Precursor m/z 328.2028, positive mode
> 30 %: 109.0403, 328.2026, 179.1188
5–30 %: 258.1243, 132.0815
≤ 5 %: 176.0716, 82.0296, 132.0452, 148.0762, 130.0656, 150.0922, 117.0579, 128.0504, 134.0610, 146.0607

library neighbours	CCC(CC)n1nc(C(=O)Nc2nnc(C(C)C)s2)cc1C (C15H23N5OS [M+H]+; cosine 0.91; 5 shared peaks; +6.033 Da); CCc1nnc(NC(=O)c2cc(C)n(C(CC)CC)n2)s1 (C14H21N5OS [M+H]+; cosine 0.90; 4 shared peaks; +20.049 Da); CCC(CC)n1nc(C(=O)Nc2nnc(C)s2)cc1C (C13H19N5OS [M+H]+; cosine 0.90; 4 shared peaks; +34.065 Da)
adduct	[M+H]+
neutral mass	327.1947
formula	C19H25N3O2
fragments	258.1243 C14H16N3O2+, 179.1188 C10H15N2O+, 109.0403 C5H5N2O+
groups	amide; alcohol; benzene ring; pyrazole
smiles	CCC(CC)n1ncc(C(=O)N2CC(CO)c3ccccc32)c1C
instrument	Bruker timsTOF Pro 2
collision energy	20/40/60 eV combined
ccs	178.7
